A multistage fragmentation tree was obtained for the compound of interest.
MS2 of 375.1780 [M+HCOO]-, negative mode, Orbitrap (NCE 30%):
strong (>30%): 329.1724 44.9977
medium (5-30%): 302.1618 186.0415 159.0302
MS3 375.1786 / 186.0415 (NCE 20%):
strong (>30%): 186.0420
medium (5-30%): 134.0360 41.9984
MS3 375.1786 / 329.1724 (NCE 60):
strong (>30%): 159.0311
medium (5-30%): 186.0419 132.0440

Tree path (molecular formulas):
C17H23N6O4-, minus C9H19NO3 gives C8H4N5O-
C17H23N6O4-, minus CH2O2 gives C16H21N6O2-
Top-ranked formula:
C16H22N6O2
Give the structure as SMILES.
COCC1(C)CCN(C(=O)Nc2cnn(-c3ncccn3)c2)CC1
